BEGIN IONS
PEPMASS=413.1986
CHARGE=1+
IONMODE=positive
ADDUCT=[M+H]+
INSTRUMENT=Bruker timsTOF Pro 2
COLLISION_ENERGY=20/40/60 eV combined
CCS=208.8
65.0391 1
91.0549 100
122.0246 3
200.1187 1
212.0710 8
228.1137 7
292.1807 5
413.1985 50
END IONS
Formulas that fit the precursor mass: C18H24N10S (+1.7 ppm), C18H29F4N2O2P (+2.5 ppm), C25H24N4O2 (+3.4 ppm), C23H23F3N4 (+9.3 ppm), C19H37ClO3S2 (+9.8 ppm); 111 CHNOPSFCl formulas within 10 ppm
Composition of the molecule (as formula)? C25H24N4O2
Can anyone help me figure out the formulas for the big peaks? 228.1137 C13H14N3O+, 212.0710 C13H10NO2+, 91.0549 C7H7+
Enter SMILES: O=C(c1ccc(OCc2ccccc2)nc1)N1CCC(c2nc3ccccc3[nH]2)CC1
